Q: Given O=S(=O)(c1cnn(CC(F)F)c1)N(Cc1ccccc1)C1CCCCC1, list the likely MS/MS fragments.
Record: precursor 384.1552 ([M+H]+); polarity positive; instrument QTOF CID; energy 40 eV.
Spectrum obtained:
S (over 30%)	91.0545
M (5 to 30%)	195.0038; 223.1044
W (up to 5%)	133.0575; 302.0770
Ion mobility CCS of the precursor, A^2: 190.9
